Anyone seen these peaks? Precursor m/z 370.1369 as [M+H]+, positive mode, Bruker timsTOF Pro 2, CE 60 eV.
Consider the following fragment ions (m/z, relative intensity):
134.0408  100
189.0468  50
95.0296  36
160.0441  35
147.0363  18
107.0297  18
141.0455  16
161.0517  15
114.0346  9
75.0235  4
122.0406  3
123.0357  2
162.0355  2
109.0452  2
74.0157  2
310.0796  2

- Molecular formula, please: C20H17F2N3O2
- Give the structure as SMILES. c1(=O)ccn(-c2ccc(F)cc2)nc1C(=O)N(c1ccc(F)cc1)C(C)C
- Proper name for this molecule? N,1-bis(4-fluorophenyl)-4-oxo-N-(propan-2-yl)-1,4-dihydropyridazine-3-carboxamide
